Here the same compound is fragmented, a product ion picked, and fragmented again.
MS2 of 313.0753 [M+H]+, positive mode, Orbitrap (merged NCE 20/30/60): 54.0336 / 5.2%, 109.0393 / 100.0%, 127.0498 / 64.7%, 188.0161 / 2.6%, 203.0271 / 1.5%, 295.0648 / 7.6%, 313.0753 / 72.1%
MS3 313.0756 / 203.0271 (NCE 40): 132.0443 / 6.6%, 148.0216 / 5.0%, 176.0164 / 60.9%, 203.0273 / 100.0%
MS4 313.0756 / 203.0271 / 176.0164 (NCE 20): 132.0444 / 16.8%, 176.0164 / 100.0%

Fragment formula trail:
C15H13N4O2S+, minus C5H6N2O gives C10H7N2OS+, minus CHN gives C9H6NOS+
Q: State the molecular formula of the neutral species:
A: C15H12N4O2S
Q: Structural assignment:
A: Cn1ccc(C(=O)Nc2nc3c(s2)COc2ccccc2-3)n1
